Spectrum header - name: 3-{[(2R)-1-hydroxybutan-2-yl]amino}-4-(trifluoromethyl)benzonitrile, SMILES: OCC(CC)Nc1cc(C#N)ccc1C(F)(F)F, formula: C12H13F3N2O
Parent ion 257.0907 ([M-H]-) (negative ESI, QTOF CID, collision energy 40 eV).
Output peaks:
{68.9962, 4}
{150.0177, 9}
{167.0629, 18}
{170.0232, 22}
{172.0439, 100}
{182.0484, 5}
{185.0324, 16}
{187.0679, 20}
CCS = 149.3
